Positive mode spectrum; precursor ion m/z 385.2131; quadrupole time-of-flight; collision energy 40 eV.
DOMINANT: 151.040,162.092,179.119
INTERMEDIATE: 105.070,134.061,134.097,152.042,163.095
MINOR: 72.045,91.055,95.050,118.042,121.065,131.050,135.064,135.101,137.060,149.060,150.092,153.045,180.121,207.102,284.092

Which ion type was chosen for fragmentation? [M+H]+. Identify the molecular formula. C22H28N2O4. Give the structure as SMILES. COc1ccc(C(=O)NCc2ccc(C(=O)N(C)C)cc2)c(OCC(C)C)c1.
